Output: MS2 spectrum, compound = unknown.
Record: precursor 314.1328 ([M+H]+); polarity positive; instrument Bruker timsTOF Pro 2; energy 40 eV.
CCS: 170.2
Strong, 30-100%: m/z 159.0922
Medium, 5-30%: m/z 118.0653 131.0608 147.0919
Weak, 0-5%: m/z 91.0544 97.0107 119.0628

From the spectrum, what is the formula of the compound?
C17H19N3OS
Enter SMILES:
CCn1c(CN(C)C(=O)Cc2cccs2)nc2ccccc21
